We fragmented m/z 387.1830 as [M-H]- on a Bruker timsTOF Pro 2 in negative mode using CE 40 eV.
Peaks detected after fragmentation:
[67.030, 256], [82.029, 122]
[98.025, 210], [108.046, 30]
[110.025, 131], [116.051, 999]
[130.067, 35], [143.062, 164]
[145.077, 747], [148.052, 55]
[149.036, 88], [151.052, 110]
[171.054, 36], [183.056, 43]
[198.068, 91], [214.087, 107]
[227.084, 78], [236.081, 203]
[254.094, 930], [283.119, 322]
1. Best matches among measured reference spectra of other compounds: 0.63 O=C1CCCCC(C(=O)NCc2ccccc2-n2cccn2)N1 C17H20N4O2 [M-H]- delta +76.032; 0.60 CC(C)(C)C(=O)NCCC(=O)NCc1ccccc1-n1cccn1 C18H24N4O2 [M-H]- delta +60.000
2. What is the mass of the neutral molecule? 388.1899
3. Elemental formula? C23H24N4O2
4. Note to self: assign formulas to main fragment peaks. 254.094 C14H12N3O2-, 145.077 C9H9N2-, 116.051 C8H6N-
5. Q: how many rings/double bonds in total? 14
6. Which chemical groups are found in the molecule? amide; lactam; benzene ring; pyrazole
7. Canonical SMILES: c1ccc(-n2cccn2)c(CNC(=O)C2CC(=O)N(CCc3ccccc3)C2)c1
